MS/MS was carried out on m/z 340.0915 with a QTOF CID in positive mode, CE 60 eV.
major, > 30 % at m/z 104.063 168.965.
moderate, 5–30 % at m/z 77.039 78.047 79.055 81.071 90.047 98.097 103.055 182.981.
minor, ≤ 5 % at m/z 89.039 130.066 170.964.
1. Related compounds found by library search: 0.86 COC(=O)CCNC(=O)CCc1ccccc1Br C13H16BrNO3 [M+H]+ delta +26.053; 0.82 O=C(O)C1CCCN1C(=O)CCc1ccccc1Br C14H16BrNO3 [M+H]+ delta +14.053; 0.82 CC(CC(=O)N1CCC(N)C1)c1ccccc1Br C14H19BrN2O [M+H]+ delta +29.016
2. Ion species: [M+H]+
3. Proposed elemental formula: C16H22BrNO2
4. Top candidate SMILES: COCC1(CNC(=O)CCc2ccccc2Br)CCC1
5. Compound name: 3-(2-bromophenyl)-N-{[1-(methoxymethyl)cyclobutyl]methyl}propanamide
